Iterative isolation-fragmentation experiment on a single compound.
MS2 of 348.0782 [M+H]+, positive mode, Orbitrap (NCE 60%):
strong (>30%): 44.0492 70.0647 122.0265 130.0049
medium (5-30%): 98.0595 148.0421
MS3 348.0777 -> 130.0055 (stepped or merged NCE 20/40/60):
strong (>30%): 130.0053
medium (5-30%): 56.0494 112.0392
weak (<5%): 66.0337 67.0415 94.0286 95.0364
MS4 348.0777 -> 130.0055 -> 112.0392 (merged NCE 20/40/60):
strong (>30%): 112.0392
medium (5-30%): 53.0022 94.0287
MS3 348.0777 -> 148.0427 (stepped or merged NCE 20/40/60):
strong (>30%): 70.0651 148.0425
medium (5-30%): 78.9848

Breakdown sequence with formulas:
C13H19ClN3O4S+ -(C8H14N2O3S)-> C5H5ClNO+
Candidate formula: C13H18ClN3O4S
Propose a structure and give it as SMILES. CN(CC(=O)N1CCC(Oc2ccncc2Cl)C1)S(C)(=O)=O
